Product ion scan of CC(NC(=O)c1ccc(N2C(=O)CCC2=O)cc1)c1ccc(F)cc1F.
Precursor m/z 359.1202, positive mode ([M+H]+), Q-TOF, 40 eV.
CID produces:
LARGE [over 30%]: 176.071 / 141.052
MEDIUM [5 to 30%]: 219.077 / 202.050 / 148.076 / 121.045 / 120.045 / 101.039
SMALL [up to 5%]: 94.065 / 75.023
CCS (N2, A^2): 189.9
